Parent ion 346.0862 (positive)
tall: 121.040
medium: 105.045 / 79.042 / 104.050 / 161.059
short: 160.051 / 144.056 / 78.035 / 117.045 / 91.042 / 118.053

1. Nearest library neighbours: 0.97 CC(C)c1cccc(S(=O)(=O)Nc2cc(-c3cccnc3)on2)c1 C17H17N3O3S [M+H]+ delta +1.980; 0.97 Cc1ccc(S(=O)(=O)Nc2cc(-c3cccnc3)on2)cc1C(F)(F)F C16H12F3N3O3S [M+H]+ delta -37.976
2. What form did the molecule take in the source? [M+H]+
3. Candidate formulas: C16H15N3O4S (+1.7 ppm), C16H16ClN5S (-7.4 ppm), C11H13F2N7O2S (-8.8 ppm), C21H15NO2S (-9.9 ppm); 89 CHNOPSFCl formulas within 10 ppm
4. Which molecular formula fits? C16H15N3O4S
5. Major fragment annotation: 160.051 C8H6N3O+, 144.056 C8H6N3+, 79.042 C5H5N+, 78.035 C5H4N+
6. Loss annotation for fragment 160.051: C8H10O3S
7. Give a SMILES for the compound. CCOc1cccc(S(=O)(=O)Nc2cc(-c3cccnc3)on2)c1
8. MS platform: Bruker timsTOF Pro 2
9. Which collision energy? 60 eV
10. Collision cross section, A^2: 192.4
